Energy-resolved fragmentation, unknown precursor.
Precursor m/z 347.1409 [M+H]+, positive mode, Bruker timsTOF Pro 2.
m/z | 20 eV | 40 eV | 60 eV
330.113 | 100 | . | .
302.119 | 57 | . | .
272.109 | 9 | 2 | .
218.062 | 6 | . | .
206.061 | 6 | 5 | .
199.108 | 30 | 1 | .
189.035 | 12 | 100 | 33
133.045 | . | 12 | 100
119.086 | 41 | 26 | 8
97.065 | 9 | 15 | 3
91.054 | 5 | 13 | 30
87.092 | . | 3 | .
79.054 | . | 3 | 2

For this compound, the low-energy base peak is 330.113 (C18H17FNO4+) and the high-energy base peak is 133.045 (C9H6F+).
Fragments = 330.113 C18H17FNO4+; 302.119 C17H17FNO3+; 189.035 C11H6FO2+; 133.045 C9H6F+; 97.065 C6H9O+; 91.054 C7H7+
Formula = C18H19FN2O4
Smiles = NC(=O)C1(CNC(=O)c2ccc(-c3ccccc3F)o2)CCOCC1
